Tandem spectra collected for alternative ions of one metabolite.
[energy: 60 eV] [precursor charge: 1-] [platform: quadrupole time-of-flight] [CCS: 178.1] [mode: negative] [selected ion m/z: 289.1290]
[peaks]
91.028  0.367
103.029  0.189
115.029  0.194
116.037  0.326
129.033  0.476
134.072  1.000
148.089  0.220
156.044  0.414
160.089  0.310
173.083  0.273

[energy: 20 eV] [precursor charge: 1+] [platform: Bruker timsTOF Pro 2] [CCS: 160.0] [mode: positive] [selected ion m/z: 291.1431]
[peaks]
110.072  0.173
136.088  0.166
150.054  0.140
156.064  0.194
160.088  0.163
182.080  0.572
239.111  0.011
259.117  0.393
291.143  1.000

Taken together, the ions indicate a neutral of 290.1363 from 289.1290 as [M-H]-, 290.1358 from 291.1431 as [M+H]+.
Question: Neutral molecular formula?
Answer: C12H17F3N4O
Question: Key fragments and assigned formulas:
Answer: from the [M-H]- precursor, 116.037 C7H4N2-
Question: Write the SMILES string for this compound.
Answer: COC1CC(c2nc(C3CC3)n[nH]2)N(CC(F)(F)F)C1
